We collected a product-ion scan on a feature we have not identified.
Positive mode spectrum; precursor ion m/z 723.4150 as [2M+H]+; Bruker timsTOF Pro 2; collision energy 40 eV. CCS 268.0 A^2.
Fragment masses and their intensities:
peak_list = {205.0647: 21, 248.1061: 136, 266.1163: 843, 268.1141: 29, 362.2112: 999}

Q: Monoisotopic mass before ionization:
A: 361.2035
Q: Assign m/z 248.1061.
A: C9H18N3O3S+
Q: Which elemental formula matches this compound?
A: C16H31N3O4S
Q: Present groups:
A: sulfonamide; urea; piperidine
Q: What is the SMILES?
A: NS(=O)(=O)CC1CCN(C(=O)NCCOC2CCCCCC2)CC1
